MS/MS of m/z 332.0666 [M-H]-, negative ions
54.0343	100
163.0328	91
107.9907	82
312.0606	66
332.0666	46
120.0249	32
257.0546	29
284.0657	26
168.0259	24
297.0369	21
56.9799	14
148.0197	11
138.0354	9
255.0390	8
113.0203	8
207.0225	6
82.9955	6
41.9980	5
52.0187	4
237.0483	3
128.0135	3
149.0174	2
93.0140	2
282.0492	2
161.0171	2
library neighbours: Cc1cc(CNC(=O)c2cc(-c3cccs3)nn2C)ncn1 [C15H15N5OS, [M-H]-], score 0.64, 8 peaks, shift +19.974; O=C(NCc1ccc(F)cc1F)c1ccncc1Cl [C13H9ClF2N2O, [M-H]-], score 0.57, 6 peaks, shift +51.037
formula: C16H13F2N3OS
precursor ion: C16H12F2N3OS-
rdbe: 11
groups: amide; benzene ring; thiophene; pyrazole; aryl fluoride
smiles: Cn1nc(-c2cccs2)cc1C(=O)NCc1ccc(F)cc1F
instrument: Orbitrap ID-X
collision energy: merged NCE 20/30/60
